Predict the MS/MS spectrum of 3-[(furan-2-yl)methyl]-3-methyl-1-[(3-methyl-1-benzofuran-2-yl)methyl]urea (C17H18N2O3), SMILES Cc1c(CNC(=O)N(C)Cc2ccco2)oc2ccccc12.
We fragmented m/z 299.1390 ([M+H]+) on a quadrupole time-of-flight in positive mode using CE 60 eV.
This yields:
abundant [> 30 %] | 81.034, 91.055, 115.055, 127.055, 145.066
less abundant [5–30 %] | 77.039, 117.070, 144.057
Collision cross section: 168.8
